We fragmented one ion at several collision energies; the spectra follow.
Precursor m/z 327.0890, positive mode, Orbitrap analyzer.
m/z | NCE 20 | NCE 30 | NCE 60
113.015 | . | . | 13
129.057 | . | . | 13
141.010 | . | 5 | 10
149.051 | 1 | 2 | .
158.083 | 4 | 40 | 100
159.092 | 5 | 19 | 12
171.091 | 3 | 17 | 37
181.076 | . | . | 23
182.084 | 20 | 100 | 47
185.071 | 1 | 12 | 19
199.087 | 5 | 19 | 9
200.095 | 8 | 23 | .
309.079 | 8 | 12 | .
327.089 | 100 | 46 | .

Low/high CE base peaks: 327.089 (C18H16ClN2O2+) / 158.083 (C10H10N2+).
Q: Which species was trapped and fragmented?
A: [M+H]+
Q: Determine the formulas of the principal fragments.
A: 309.079 C18H14ClN2O+, 200.095 C12H12N2O+, 199.087 C12H11N2O+, 185.071 C11H9N2O+, 182.084 C12H10N2+, 181.076 C12H9N2+, 171.091 C11H11N2+, 159.092 C10H11N2+
Q: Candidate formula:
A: C18H15ClN2O2
Q: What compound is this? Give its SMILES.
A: c12cccc(NC(=O)COc3ccccc3Cl)c1nc(C)cc2
Q: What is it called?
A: 2-(2-chlorophenoxy)-N-(2-methylquinolin-8-yl)acetamide
